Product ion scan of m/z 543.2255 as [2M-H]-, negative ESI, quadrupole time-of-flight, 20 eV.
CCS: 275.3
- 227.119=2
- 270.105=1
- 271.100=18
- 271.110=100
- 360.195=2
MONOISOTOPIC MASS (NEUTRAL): 272.1161
Determine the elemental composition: C15H16N2O3
Functional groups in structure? carboxylic acid, amide, benzene ring, indole, pyrrolidine
Resolved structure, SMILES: O=C(O)CC1CCCN1C(=O)c1ccc2[nH]ccc2c1
Identify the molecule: 2-[1-(1H-indole-5-carbonyl)pyrrolidin-2-yl]acetic acid
